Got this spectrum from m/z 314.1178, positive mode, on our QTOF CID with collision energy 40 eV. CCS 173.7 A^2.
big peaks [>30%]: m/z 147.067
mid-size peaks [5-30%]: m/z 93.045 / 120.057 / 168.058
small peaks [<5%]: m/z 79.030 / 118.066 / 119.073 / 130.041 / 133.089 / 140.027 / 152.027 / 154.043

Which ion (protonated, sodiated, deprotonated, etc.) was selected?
[M+H]+
How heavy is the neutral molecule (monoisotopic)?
313.1094
Precursor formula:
C16H17ClN5+
For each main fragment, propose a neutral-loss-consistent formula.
168.058 C9H11ClN+, 154.043 C8H9ClN+, 147.067 C7H7N4+, 119.073 C8H9N+, 118.066 C8H8N+
Composition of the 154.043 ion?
C8H9ClN+
Neutral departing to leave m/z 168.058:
C7H6N4
Which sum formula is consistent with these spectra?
C16H16ClN5
Calc. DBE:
11
functional_groups:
aniline nitrogen; nitrile; benzene ring; piperazine; aryl chloride
Identify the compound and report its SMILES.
CC1CN(c2cccc(Cl)c2)CCN1c1nccnc1C#N
